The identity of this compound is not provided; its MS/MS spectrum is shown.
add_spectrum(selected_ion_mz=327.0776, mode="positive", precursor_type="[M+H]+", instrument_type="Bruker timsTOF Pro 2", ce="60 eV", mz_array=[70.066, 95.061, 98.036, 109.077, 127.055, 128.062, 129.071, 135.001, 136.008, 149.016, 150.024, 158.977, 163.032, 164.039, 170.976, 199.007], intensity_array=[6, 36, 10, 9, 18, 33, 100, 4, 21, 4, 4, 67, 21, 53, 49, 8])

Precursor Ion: C14H17Cl2N4O+
Formula: C14H16Cl2N4O
Rdbe: 8
Smiles: O=c1nc(CN2CCC(c3ccc(Cl)cc3Cl)CC2)[nH][nH]1
Name: 5-{[4-(2,4-dichlorophenyl)piperidin-1-yl]methyl}-2,3-dihydro-1H-1,2,4-triazol-3-one
